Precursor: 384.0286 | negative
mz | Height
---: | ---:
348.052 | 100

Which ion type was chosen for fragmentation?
[M+Cl]-
Calculate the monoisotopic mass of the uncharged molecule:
349.0596
Provide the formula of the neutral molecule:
C14H14F3NO4S
Peak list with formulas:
348.052 C14H13F3NO4S-
double_bond_equivalents:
7
Identify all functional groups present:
alcohol; sulfonamide; benzene ring; furan; trifluoromethyl
Translate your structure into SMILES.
CC(O)(CNS(=O)(=O)c1ccc(C(F)(F)F)cc1)c1ccco1
MS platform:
Orbitrap ID-X
Collision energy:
NCE 20%
